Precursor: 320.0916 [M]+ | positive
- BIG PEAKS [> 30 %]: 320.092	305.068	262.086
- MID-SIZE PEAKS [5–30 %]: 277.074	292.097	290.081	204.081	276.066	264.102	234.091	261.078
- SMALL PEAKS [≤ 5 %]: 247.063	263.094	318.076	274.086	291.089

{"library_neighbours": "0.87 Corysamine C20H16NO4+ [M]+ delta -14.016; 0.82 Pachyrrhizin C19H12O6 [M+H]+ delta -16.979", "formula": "C19H14NO4+", "fragments": "305.068 C18H11NO4+, 277.074 C17H11NO3+, 262.086 C17H12NO2+", "np_class": "Alkaloids > Tyrosine alkaloids", "smiles": "c1c2c(cc3c1OCO3)-c1cc3cc4c(cc3c[n+]1CC2)OCO4", "name": "Pseudocoptisine", "reported_from": "Thalictrum przewalskii", "instrument": "Orbitrap ID-X", "collision_energy": "NCE 60"}
